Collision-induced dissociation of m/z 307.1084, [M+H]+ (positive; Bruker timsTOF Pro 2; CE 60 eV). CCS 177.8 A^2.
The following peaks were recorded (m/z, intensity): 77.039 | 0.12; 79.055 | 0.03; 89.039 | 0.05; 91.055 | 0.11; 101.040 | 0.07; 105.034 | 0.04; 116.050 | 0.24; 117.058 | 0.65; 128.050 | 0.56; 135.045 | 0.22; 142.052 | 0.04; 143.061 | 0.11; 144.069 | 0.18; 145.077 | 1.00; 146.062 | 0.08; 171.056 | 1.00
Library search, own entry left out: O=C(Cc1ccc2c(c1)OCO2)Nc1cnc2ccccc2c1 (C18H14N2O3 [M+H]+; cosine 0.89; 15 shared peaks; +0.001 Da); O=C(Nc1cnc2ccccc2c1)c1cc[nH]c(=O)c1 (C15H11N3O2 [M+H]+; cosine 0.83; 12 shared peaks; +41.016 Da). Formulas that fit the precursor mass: C13H17F3N2OS (-0.8 ppm), C18H14N2O3 (+2.2 ppm), C16H19O4P (-3.2 ppm), C9H19N6O2PS (-5.4 ppm), C11H19FN4OS2 (+8.8 ppm); 52 CHNOPSFCl formulas within 10 ppm. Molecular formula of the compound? C18H14N2O3. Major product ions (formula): 171.056 C10H7N2O+, 145.077 C9H9N2+, 128.050 C9H6N+, 117.058 C8H7N+, 116.050 C8H6N+. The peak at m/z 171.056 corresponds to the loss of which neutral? C8H8O2. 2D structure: C1Oc2ccc(CC(=O)Nc3ccc4ncccc4c3)cc2O1. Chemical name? 2-(1,3-dioxaindan-5-yl)-N-(quinolin-6-yl)acetamide.
